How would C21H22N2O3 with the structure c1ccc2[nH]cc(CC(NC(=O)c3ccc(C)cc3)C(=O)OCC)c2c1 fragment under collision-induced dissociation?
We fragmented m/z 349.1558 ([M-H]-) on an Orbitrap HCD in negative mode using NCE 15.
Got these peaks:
- strong (>30%): 220.0962 [C12H14NO3-] / 174.0547 [C10H8NO2-]
- medium (5-30%): 349.1536 [C21H21N2O3-]
- weak (<5%): 192.0649 [C10H10NO3-]
